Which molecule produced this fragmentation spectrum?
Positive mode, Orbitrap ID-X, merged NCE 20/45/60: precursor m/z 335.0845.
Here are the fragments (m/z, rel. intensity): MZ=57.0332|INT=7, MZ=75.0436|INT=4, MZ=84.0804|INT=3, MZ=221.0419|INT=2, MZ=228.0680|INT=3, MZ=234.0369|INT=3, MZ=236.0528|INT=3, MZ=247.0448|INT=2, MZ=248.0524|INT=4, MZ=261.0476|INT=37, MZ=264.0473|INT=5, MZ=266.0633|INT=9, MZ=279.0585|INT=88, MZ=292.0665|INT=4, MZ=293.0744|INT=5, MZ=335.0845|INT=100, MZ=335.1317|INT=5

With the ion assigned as [M+H]+, the free molecule has mass 335.0845 - 1.0073 = 334.0772.
Formula: C19H14N2O2S, -1.1 ppm, RDBE 14 (one of 50 candidates at 5 ppm).
Given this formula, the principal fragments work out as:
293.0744 C17H13N2OS+, loss of C2H2O
292.0665 C17H12N2OS+, loss of C2H3O
279.0585 C16H11N2OS+, loss of C3H4O
266.0633 C16H12NOS+, loss of C3H3NO
264.0473 C16H10NOS+, loss of C3H5NO
261.0476 C16H9N2S+, loss of C3H6O2 (methyl acetate or propionic acid)
248.0524 C16H10NS+, loss of C3H5NO2
75.0436 C3H7O2+, loss of C16H8N2S
57.0332 C3H5O+, loss of C16H10N2OS
Q: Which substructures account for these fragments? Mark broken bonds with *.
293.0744 *COc1nc(-c2ccccc2)cc(-c2cccs2)c1C#N
292.0665 *COc1nc(-c2ccccc2)cc(-c2cccs2)c1C#N
279.0585 *Oc1nc(-c2ccccc2)cc(-c2cccs2)c1C#N
266.0633 *COc1nc(-c2ccccc2)cc(-c2cccs2)c1*
Identified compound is 2-(2-oxopropoxy)-6-phenyl-4-(2-thienyl)nicotinonitrile; C19H14N2O2S; CC(=O)COc1nc(-c2ccccc2)cc(-c2cccs2)c1C#N
